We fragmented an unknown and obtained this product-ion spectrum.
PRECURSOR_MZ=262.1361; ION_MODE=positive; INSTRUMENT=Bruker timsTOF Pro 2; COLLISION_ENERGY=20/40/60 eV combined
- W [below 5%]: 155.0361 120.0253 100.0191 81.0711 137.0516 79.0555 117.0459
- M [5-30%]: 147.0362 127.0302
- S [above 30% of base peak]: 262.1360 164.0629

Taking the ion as [M+H]+, the neutral mass is 262.1361 - 1.0073 = 261.1288 Da.
Neutral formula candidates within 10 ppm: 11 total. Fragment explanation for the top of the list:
C12H21FNO2P -2.2 ppm, 5%
C14H16FN3O +4.1 ppm, 97%
C14H19N3S -4.4 ppm, 9%
C17H15N3 +8.5 ppm, 75%
Peak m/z 147.0362 is consistent with C8H4FN2+, a subformula of C14H16FN3O but not of C17H15N3.
Since C14H16FN3O explains more fragment intensity than any rival, it was chosen (+4.1 ppm, RDBE 8).
Product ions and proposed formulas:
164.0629 C8H7FN3+, loss of C6H10O
147.0362 C8H4FN2+, loss of C6H13NO
Name: 4-[(5-fluoroquinazolin-4-yl)amino]cyclohexan-1-ol; Formula: C14H16FN3O; SMILES: OC1CCC(Nc2ncnc3cccc(F)c23)CC1
Because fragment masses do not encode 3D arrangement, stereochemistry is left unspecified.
